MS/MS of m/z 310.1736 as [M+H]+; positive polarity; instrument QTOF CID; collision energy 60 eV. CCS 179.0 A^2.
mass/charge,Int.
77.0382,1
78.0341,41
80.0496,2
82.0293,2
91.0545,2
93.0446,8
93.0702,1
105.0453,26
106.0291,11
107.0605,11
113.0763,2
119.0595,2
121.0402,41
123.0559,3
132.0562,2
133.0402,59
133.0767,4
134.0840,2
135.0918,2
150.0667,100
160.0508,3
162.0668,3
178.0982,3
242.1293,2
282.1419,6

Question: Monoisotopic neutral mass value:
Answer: 309.1653
Question: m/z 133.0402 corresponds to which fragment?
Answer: C7H5N2O+
Question: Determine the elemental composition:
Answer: C16H21F2N3O
Question: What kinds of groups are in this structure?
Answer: amide; aniline nitrogen; pyridine
Question: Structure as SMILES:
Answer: O=C(NC1(C(F)F)CCCCC1)c1ccc(N2CCC2)nc1
